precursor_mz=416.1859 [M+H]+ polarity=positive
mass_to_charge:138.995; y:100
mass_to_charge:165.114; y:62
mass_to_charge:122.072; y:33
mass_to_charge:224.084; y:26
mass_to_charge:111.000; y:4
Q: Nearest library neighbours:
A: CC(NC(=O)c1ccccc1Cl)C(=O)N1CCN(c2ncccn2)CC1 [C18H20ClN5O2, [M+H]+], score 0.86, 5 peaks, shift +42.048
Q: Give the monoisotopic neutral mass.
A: 415.1775
Q: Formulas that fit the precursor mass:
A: C21H26ClN5O2 (+2.7 ppm), C16H32ClFN3O4P (-4.0 ppm), C15H31ClFN5O3S (-8.2 ppm); 111 CHNOPSFCl formulas within 10 ppm
Q: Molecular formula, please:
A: C21H26ClN5O2
Q: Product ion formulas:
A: 224.084 C12H15ClNO+, 165.114 C8H13N4+, 138.995 C7H4ClO+, 122.072 C6H8N3+, 111.000 C6H4Cl+
Q: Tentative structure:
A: CCC(C)C(NC(=O)c1ccc(Cl)cc1)C(=O)N1CCN(c2cnccn2)CC1
Q: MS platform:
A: Bruker timsTOF Pro 2
Q: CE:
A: 40 eV
Q: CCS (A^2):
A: 194.9
